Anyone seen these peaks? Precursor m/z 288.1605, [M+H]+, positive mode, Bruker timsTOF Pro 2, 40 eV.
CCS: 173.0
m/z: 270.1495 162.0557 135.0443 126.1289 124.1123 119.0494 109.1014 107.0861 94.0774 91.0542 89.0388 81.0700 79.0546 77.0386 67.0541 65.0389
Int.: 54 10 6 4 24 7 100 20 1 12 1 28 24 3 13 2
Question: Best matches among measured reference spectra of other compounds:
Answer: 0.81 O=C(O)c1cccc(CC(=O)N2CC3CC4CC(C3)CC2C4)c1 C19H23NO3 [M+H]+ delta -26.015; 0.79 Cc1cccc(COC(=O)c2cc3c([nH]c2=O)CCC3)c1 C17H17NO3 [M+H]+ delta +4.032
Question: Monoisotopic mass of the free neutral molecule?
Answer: 287.1521
Question: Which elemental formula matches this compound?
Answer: C17H21NO3
Question: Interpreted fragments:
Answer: 270.1495 C17H20NO2+; 124.1123 C8H14N+; 109.1014 C8H13+; 81.0700 C6H9+; 79.0546 C6H7+
Question: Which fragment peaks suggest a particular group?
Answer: 91.0542 = benzyl/tropylium
Question: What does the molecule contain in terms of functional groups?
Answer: carboxylic acid, amide, benzene ring
Question: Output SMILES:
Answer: O=C(Cc1cccc(C(=O)O)c1)NCC12CCC(CC1)C2
